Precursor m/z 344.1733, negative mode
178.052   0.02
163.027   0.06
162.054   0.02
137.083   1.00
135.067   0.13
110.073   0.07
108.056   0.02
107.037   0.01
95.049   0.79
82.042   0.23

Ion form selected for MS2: [M-H]-
What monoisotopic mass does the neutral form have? 345.1801
Formula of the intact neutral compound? C17H23N5O3
Annotate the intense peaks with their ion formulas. 137.083 C6H9N4-; 135.067 C6H7N4-; 110.073 C5H8N3-; 95.049 C6H7O-; 82.042 C3H4N3-
Structure, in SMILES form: C1c2nc(C)nn2CCN1C(=O)NCc1ccc(OC)c(OCC)c1
Which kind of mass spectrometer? Bruker timsTOF Pro 2
Collision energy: 40 eV
Collision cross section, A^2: 189.1
